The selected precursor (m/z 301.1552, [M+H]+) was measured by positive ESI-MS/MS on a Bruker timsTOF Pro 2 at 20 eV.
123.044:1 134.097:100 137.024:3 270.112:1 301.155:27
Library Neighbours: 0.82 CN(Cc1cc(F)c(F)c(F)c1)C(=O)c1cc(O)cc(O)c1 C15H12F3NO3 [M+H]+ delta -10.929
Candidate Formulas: C11H26Cl2N4O (-1.5 ppm), C17H20N2O3 (+1.8 ppm), C14H21FN2O4 (-2.0 ppm), C8H25N6O2PS (-6.0 ppm), C12H20F4N2O2 (+6.1 ppm); 33 CHNOPSFCl formulas within 10 ppm
Formula: C17H20N2O3
Groups: amide; phenol; aniline nitrogen; benzene ring
Smiles: Oc1cc(O)cc(C(=O)N(C)Cc2cccc(N(C)C)c2)c1
